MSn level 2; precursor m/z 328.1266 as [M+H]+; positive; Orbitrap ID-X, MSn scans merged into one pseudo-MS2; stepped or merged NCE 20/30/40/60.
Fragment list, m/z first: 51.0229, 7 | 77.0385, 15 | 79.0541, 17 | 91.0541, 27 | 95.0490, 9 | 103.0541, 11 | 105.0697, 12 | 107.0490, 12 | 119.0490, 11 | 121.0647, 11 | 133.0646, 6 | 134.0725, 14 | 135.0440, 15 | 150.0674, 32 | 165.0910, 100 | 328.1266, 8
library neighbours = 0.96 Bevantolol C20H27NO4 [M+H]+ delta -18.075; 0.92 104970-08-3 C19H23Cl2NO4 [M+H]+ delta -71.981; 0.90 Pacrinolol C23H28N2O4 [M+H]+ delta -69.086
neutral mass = 327.1195
formula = C15H16F3N3O2
fragments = 165.0910 C10H13O2+; 91.0541 C7H7+; 79.0541 C6H7+
diagnostic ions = 121.0647 = methoxybenzyl; 107.0490 = hydroxybenzyl; 91.0541 = benzyl/tropylium; 77.0385 = phenyl
rdbe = 8
smiles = COc1ccc(CCNc2nccc(C(F)(F)F)n2)cc1OC
